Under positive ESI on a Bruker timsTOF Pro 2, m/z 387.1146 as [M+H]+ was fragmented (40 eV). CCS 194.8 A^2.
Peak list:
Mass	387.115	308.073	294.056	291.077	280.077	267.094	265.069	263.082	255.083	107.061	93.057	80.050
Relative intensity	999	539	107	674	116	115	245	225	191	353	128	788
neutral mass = 386.1067
precursor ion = C23H16FN2O3+
fragments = 308.073 C18H11FNO3+, 291.077 C17H11N2O3+, 265.069 C17H10FO2+, 263.082 C16H11N2O2+, 255.083 C16H12FO2+, 107.061 C6H7N2+, 93.057 C6H7N+, 80.050 C5H6N+
formula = C23H15FN2O3
smiles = O=C1c2oc3ccccc3c(=O)c2C(c2ccc(F)cc2)N1Cc1ccncc1
